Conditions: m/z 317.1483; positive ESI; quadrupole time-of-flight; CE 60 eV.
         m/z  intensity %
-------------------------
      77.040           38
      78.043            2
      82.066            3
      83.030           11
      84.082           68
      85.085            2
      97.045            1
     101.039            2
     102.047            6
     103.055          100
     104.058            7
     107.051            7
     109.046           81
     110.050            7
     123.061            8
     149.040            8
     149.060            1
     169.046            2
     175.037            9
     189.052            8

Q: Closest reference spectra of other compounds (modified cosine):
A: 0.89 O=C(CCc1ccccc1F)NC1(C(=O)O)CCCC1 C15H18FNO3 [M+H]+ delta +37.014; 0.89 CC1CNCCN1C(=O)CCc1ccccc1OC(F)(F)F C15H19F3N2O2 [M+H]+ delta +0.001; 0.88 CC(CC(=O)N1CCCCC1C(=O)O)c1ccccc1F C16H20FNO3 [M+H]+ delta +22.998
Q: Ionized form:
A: [M+H]+
Q: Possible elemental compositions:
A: C12H20F4N2O3 (+0.1 ppm), C12H21ClN6O2 (-1.4 ppm), C15H19F3N2O2 (+3.7 ppm), C12H23F3N2O2S (-7.0 ppm); 44 CHNOPSFCl formulas within 10 ppm
Q: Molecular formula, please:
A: C15H19F3N2O2
Q: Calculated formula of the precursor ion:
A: C15H20F3N2O2+
Q: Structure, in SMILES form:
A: NCC1CCCN1C(=O)CCc1ccccc1OC(F)(F)F
